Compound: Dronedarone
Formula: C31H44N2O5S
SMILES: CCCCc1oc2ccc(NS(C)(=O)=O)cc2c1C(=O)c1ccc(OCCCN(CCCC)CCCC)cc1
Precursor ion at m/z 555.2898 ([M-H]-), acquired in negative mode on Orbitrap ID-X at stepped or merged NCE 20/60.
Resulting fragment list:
63.9621	5 = O2S-
76.9699	11 = CHO2S-
78.9855	4 = CH3O2S-
93.0342	10 = C6H5O-
277.0735	6
305.1047	5 = C19H15NO3-
306.1123	7 = C19H16NO3-
307.1202	10 = C19H17NO3-
308.1280	22 = C19H18NO3-
320.1280	5 = C20H18NO3-
356.0582	6 = C18H14NO5S-
555.2878	100 = C31H43N2O5S-
